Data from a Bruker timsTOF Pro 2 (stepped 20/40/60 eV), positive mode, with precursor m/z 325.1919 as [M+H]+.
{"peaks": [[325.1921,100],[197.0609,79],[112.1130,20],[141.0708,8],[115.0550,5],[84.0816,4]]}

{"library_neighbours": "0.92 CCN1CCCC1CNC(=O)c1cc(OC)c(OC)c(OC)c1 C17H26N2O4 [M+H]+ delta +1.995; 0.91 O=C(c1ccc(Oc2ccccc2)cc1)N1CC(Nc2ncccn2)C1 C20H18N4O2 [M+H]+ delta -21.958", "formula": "C20H24N2O2", "smiles": "CCN1CCCC1CNC(=O)c1ccccc1Oc1ccccc1"}
